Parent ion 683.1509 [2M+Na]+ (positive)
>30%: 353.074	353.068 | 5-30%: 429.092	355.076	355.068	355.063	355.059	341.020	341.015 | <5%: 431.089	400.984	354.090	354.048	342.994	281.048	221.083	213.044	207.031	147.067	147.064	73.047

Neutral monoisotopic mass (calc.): 330.0805. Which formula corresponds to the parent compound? C14H19ClN2O3S. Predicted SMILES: NC(=O)C1CCCCC1NS(=O)(=O)Cc1ccccc1Cl. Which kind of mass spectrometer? Bruker timsTOF Pro 2. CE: 40 eV. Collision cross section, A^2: 240.8.
